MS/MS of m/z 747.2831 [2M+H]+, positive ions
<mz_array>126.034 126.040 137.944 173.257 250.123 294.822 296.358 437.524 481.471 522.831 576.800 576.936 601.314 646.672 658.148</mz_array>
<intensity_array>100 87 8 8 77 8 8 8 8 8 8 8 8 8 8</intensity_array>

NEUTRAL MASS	373.1373
FORMULA	C18H20FN5OS
SMILES	CCCc1nc(C(=O)NCCc2ncc(C)s2)nn1-c1ccccc1F
INSTRUMENT	Bruker timsTOF Pro 2
COLLISION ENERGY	60 eV
CCS	252.1
